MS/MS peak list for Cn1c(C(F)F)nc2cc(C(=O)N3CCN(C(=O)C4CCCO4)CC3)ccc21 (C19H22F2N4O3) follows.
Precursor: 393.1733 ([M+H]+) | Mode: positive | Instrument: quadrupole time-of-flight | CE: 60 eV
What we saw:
71.0499, 2
104.0503, 7
130.0531, 50
161.0515, 4
181.0577, 59
199.0688, 3
209.0565, 100
CCS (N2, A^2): 197.4
